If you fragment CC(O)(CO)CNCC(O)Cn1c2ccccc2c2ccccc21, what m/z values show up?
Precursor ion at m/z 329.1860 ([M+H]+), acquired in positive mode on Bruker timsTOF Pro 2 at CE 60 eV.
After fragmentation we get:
ms2 = {151.0550: (5, "C12H7+"), 152.0628: 27, 153.0696: 17, 167.0733: (7, "C12H9N+"), 180.0814: (100, "C13H10N+"), 204.0812: (9, "C15H10N+"), 205.0872: 6, 206.0956: (6, "C15H12N+")}
